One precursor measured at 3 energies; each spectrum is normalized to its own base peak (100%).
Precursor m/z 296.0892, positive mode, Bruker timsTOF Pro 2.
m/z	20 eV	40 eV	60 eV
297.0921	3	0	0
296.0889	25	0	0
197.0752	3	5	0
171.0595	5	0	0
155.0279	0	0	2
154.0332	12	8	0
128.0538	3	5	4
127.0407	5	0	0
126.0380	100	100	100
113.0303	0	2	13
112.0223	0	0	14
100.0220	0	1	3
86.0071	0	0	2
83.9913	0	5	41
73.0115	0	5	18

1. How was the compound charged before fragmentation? [M+H]+
2. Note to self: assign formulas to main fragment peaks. 154.0332 C7H8NOS+; 126.0380 C6H8NS+; 113.0303 C5H7NS+; 112.0223 C5H6NS+; 83.9913 C3H2NS+
3. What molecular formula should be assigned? C13H17N3OS2
4. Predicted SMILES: s1cc(C)nc1C(C)NC(=O)c1cnc(C(C)C)s1
5. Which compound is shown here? N-[1-(4-methyl-1,3-thiazol-2-yl)ethyl]-2-(propan-2-yl)-1,3-thiazole-5-carboxamide
